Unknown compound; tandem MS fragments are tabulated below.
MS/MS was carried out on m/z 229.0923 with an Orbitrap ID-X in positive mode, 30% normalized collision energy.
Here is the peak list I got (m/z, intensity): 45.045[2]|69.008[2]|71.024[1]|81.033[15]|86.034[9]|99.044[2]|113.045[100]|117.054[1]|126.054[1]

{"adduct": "[M+H]+", "neutral_mass": "228.0859", "precursor_ion": "C8H13N4O4+", "fragments": "113.045 C3H5N4O+; 81.033 C5H5O+", "formula": "C8H12N4O4", "rdbe": "5", "class": "Triazines / Triazinones", "groups": "alcohol; aniline nitrogen", "smiles": "Nc1ncn(C2CC(O)C(CO)O2)c(=O)n1", "name": "Decitabine"}
